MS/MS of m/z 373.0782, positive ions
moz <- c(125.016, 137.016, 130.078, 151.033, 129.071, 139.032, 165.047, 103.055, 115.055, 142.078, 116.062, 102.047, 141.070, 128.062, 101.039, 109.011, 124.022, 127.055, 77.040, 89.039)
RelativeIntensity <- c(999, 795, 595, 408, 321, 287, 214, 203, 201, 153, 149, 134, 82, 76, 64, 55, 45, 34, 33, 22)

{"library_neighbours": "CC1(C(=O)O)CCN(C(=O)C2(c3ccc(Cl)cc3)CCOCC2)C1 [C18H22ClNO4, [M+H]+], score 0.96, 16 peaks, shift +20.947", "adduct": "[M+H]+", "candidate_formulas": "C23H14FO2P (-1.7 ppm), C19H17ClN2O2S (+2.7 ppm), C15H15F2N2O5P (+6.1 ppm); 166 CHNOPSFCl formulas within 10 ppm", "formula": "C19H17ClN2O2S", "fragments": "151.033 C7H7N2S+; 137.016 C8H6Cl+; 130.078 C10H10+; 129.071 C10H9+; 125.016 C7H6Cl+", "diagnostic_ions": "125.016 = chlorobenzyl", "rdbe": "12", "groups": "amide, benzene ring, thiazole, aryl chloride", "smiles": "O=C(Nc1nc2ccccc2s1)C1(c2ccc(Cl)cc2)CCOCC1", "instrument": "Bruker timsTOF Pro 2", "collision_energy": "60 eV", "ccs": "188.7"}
